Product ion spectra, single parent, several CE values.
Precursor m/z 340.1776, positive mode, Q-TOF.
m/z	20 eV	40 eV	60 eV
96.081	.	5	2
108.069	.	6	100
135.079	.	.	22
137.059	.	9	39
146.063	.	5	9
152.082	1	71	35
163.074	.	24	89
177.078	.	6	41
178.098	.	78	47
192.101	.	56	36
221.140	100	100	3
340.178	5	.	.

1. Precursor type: [M+H]+
2. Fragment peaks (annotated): 221.140 C11H17N4O+; 178.098 C9H12N3O+; 177.078 C8H9N4O+; 152.082 C7H10N3O+
3. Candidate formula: C18H21N5O2
4. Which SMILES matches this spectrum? COc1cncc(N2CCN(C(C)c3nc4ccccc4o3)CC2)n1
